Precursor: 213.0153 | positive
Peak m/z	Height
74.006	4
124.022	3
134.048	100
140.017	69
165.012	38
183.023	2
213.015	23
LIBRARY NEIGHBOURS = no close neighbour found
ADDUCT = [M+H]+
FORMULA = C8H8N2OS2
SMILES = c1cccc2c1NC(SC)=N[S+]2[O-]
INSTRUMENT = Orbitrap ID-X
COLLISION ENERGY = NCE 20
